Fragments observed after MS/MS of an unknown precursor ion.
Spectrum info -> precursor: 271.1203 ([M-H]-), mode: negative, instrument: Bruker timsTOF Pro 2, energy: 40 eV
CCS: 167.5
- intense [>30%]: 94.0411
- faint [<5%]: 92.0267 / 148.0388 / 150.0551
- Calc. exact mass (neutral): 272.1273
- Ion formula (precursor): C14H15N4O2-
- Write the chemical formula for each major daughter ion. 94.0411 C4H4N3-
- What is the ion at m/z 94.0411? C4H4N3-
- Precursor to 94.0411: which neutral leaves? C10H11NO2
- So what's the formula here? C14H16N4O2
- RDBE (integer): 9
- Functional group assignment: amide; methoxy; benzene ring
- Proper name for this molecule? 3-methoxy-N-{2-[(pyrazin-2-yl)amino]ethyl}benzamide
- Write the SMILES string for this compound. COc1cccc(C(=O)NCCNc2cnccn2)c1
